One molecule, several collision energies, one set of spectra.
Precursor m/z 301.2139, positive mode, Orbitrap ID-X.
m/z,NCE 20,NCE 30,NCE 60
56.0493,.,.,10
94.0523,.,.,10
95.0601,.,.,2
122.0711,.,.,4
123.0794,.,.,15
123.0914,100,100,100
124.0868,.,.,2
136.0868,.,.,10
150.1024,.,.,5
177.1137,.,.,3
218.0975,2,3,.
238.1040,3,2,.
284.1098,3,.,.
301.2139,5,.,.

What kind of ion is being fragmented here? [M+H]+. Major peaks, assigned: 136.0868 C7H10N3+; 123.0914 C7H11N2+; 123.0794 C6H9N3+. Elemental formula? C16H24N6. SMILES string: Cc1nccc(N2CCN(Cc3c(C)nn(C)c3C)CC2)n1.
